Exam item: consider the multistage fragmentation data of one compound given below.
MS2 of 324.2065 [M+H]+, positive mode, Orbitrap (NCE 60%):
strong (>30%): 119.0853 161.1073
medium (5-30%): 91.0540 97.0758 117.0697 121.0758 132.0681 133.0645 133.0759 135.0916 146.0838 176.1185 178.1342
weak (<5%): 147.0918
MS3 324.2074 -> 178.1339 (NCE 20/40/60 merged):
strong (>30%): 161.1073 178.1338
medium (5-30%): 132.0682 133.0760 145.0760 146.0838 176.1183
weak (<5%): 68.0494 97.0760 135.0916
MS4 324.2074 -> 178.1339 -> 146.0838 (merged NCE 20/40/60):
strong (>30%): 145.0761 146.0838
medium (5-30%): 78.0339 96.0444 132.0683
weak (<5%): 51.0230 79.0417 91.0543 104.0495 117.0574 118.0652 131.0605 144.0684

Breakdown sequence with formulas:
C20H26N3O+ -(C10H10O)-> C10H16N3+ -(CH6N)-> C9H10N2+
Q: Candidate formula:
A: C20H25N3O
Q: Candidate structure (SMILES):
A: CCc1ccc(CC(=O)N2CCC(c3nccc(C)n3)CC2)cc1
Q: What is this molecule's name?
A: 2-(4-ethylphenyl)-1-[4-(4-methylpyrimidin-2-yl)piperidin-1-yl]ethan-1-one
